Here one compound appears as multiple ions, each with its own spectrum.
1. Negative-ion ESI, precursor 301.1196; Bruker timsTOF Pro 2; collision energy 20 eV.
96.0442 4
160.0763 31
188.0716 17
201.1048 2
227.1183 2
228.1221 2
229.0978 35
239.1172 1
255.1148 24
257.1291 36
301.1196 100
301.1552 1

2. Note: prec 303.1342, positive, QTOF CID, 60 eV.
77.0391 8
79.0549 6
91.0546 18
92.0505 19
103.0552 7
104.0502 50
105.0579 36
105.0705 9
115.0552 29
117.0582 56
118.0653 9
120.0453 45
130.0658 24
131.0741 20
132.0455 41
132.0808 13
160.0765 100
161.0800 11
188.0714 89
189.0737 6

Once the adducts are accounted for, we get 302.1269 from 301.1196 as [M-H]-; 302.1269 from 303.1342 as [M+H]+.
FORMULA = C16H18N2O4
FRAGMENTS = from the [M-H]- precursor, 257.1291 C15H17N2O2-, 255.1148 C15H15N2O2-, 229.0978 C13H13N2O2-, 188.0716 C11H10NO2-, 160.0763 C10H10NO-
SMILES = O=C(O)C1CCCN1C(=O)c1ccc(N2CCCC2=O)cc1
NAME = (2R)-1-[4-(2-oxopyrrolidin-1-yl)benzoyl]pyrrolidine-2-carboxylic acid
